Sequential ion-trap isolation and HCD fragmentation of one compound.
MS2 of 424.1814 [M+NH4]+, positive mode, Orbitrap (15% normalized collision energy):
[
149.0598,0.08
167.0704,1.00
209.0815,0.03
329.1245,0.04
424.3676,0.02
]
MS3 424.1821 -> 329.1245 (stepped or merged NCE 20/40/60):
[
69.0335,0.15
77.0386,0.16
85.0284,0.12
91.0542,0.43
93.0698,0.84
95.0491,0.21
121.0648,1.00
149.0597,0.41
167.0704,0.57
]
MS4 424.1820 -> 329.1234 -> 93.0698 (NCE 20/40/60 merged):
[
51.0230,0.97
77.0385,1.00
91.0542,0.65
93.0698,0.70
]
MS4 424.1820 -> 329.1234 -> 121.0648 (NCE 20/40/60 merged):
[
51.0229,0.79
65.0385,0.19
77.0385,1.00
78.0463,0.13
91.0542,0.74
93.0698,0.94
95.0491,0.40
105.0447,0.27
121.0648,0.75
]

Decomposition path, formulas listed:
C17H30NO11+ -(C2H9NO3)-> C15H21O8+ -(C8H12O8)-> C7H9+
C17H30NO11+ -(C2H9NO3)-> C15H21O8+ -(C7H12O7)-> C8H9O+
formula	C17H26O11
class	Terpene glycosides
smiles	OC1CC(C)(OC(C)=O)C2C(OC3OC(CO)C(O)C(O)C3O)OC=CC12O
name	8-O-Acetylharpagide
reported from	Ajuga decumbens, Ajuga reptans, among others
